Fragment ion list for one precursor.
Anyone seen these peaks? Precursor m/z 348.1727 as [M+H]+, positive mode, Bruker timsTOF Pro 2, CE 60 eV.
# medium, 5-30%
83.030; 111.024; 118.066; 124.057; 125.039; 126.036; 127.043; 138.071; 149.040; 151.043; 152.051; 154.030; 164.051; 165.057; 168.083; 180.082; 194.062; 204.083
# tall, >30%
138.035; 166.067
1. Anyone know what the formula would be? C18H22FN3O3
2. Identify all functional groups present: amide, benzene ring, aryl fluoride
3. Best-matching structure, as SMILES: CC1CN(C(=O)CCc2nc(C(C)(C)C)no2)c2cccc(F)c2O1
